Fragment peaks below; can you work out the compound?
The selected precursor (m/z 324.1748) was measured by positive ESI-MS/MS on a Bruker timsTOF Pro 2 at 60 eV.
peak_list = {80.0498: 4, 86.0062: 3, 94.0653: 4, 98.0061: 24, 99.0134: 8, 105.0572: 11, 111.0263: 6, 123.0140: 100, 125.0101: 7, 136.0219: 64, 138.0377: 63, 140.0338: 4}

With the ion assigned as [M+H]+, the free molecule has mass 324.1748 - 1.0073 = 323.1675.
Even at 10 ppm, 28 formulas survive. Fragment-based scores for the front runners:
C16H25N3O2S +2.4 ppm, 96%
C9H22FN9OS +7.2 ppm, 75%
C11H23F2N7S -8.8 ppm, 78%
C14H24F3N3S +10.0 ppm, 78%
Most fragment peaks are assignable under C16H25N3O2S, so it is kept (+2.4 ppm, RDBE 6).
The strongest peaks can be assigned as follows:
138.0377 C7H8NS+, loss of C9H18N2O2
136.0219 C7H6NS+, loss of C9H20N2O2
123.0140 C6H5NS+, loss of C10H21N2O2
105.0572 C7H7N+, loss of C9H19N2O2S
99.0134 C4H5NS+, loss of C12H21N2O2
98.0061 C4H4NS+, loss of C12H22N2O2
94.0653 C6H8N+, loss of C10H18N2O2S
86.0062 C3H4NS+, loss of C13H22N2O2
80.0498 C5H6N+, loss of C11H20N2O2S
Proposed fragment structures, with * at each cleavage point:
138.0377 *C(c1nccs1)C1CC1
136.0219 *C(c1nccs1)C1CC1
99.0134 *C(*)c1nccs1
98.0061 *C(*)c1nccs1
The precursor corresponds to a C16H25N3O2S species with structure CC(C)C1OCCC1CNC(=O)NC(c1nccs1)C1CC1.
